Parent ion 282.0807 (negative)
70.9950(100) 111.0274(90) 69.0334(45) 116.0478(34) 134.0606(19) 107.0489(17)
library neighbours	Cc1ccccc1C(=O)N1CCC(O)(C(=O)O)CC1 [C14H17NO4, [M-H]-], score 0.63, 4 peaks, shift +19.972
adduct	[M-H]-
neutral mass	283.0878
formula	C13H17NO4S
fragments	116.0478 C5H8O3-; 111.0274 C6H7S-; 69.0334 C4H5O-
rdbe	6
groups	carboxylic acid, amide, alcohol, piperidine, thiophene
smiles	Cc1scc(C(=O)N2CCC(O)(C(=O)O)CC2)c1C
instrument	Bruker timsTOF Pro 2
collision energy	60 eV
ccs	181.9
